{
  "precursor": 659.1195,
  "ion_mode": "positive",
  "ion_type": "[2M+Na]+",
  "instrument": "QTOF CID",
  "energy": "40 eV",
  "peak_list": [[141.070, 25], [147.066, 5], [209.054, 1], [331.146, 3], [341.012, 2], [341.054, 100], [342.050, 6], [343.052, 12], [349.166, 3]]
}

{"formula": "C13H13F3N2O2S", "smiles": "Cc1ccc(NC(=O)C2CCC(=O)N2)c(SC(F)(F)F)c1"}
